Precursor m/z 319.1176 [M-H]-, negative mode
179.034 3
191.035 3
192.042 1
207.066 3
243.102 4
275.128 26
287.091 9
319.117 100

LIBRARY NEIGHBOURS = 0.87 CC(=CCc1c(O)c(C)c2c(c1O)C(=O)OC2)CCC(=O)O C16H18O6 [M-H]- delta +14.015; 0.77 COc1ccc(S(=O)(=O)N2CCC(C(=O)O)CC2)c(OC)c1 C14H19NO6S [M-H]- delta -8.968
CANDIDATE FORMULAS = C17H20O6 (-3.5 ppm), C8H22FN4O6P (-3.8 ppm), C8H22F2N6OS2 (-4.9 ppm); 27 CHNOPSFCl formulas within 5 ppm
FORMULA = C17H20O6
NEUTRAL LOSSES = CH4O (methanol) to 287.091; CO2 (carbon dioxide) to 275.128
NP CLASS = Polyketides > Cyclic polyketides
NAME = mycophenolic acid
SMILES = COc1c(C)c2c(c(O)c1CC=C(C)CCC(=O)O)C(=O)OC2
INSTRUMENT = Orbitrap ID-X
COLLISION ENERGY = NCE 20
